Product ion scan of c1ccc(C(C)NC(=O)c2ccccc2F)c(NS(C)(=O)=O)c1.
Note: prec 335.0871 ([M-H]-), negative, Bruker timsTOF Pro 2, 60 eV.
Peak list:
m/z,intensidade
116.0510,100
118.0665,15
78.9857,6
95.0299,6
76.9698,6
75.0236,3
63.9620,2
